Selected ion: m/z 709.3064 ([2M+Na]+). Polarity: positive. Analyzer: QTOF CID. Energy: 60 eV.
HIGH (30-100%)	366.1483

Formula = C20H22FNO3
